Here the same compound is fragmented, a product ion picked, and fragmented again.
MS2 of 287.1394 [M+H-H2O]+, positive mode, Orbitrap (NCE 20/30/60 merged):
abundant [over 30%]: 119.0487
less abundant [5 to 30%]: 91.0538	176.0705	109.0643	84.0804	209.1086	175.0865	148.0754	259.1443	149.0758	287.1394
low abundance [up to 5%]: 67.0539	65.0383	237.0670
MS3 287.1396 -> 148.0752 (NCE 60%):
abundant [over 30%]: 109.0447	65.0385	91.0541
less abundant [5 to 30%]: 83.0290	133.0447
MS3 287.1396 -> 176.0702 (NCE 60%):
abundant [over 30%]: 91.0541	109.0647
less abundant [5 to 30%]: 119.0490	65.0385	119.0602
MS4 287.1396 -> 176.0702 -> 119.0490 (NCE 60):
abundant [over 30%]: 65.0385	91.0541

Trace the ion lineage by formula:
C16H19N2O3+ -(C7H9NO2)-> C9H10NO+
C16H19N2O3+ -(C6H9NO)-> C10H10NO2+ -(C2H3NO)-> C8H7O+
Question: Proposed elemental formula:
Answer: C16H20N2O4
Question: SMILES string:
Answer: Cc1cccc(C(=O)NCC(=O)NCC2(C(=O)O)CCC2)c1
